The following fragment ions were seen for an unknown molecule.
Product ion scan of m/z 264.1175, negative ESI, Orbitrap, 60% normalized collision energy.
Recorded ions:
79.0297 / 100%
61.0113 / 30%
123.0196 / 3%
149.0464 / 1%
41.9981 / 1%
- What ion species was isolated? [M-H]-
- Loss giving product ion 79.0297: C9H15NOS
- Assigned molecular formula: C13H19N3OS
- Calc. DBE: 6
- Structural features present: amide, thioether, pyrimidine
- Connectivity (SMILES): C(=O)(NC1CCCC(SCC)C1)c1cncnc1
